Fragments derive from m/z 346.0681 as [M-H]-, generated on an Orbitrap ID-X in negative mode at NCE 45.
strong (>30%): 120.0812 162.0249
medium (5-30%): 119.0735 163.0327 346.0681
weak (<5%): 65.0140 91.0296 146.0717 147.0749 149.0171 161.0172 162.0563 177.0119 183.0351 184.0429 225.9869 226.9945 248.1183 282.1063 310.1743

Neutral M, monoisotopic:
347.0762
Assign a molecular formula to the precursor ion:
C16H16N3O2S2-
For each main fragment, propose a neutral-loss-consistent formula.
163.0327 C8H7N2S-, 162.0249 C8H6N2S-, 161.0172 C8H5N2S-, 149.0171 C7H5N2S-, 120.0812 C8H10N-, 119.0735 C8H9N-
What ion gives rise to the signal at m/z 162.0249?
C8H6N2S-
Assign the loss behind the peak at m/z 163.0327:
C8H9NO2S
Write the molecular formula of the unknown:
C16H17N3O2S2
In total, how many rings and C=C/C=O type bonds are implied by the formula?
10
Functional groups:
aniline nitrogen, sulfonamide, benzene ring, thiophene, pyrazole
Annotation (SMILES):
c1c(-c2ccn[nH]2)sc(C)c1S(=O)(=O)Nc1ccc(CC)cc1
